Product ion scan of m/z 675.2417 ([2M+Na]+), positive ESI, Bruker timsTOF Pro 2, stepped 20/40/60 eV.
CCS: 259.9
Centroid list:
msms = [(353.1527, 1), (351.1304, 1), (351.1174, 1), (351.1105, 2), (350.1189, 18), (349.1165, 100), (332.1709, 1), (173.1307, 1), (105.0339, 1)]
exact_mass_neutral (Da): 326.1267. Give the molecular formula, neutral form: C18H18N2O4. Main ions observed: 349.1165 C18H18N2NaO4+. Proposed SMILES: NC(=O)C(Cc1ccccc1)NC(=O)c1ccc2c(c1)OCCO2.
